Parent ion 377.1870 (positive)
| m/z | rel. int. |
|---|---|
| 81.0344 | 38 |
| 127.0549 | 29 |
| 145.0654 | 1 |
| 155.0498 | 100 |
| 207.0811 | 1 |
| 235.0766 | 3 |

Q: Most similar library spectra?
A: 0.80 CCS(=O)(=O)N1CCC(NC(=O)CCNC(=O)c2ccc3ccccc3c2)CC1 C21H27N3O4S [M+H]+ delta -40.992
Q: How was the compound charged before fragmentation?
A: [M+H]+
Q: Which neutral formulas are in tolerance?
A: C10H23F3N8O4 (+0.8 ppm), C21H29O4P (-1.7 ppm), C23H24N2O3 (+2.7 ppm), C23H24F4 (-4.5 ppm), C17H32ClF3OS (-4.6 ppm); 77 CHNOPSFCl formulas within 10 ppm
Q: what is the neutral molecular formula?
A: C23H24N2O3
Q: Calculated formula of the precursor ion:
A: C23H25N2O3+
Q: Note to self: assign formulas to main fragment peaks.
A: 155.0498 C11H7O+, 127.0549 C10H7+, 81.0344 C5H5O+
Q: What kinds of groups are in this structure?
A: amide; benzene ring; piperidine; furan
Q: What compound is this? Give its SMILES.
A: CN(Cc1ccco1)C(=O)C1CCN(C(=O)c2cccc3ccccc23)CC1
Q: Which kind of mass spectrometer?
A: Bruker timsTOF Pro 2
Q: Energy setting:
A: 40 eV
Q: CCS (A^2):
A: 190.9
